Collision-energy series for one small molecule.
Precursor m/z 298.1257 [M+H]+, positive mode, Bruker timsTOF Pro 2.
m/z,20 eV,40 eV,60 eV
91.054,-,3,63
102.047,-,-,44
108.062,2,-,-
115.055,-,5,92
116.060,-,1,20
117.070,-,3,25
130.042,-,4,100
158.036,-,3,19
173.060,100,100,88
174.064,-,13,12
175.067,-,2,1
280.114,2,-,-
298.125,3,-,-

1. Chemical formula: C15H17F2NO3
2. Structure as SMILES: CCc1ccc2occ(C(=O)NC(CCO)C(F)F)c2c1
